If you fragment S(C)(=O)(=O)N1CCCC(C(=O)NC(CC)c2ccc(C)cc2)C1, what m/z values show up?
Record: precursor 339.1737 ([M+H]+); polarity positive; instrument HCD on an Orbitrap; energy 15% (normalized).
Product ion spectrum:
peaks = [(208.064, 110), (207.080, 600), (133.101, 1000, "C10H13+"), (105.070, 88, "C8H9+")]
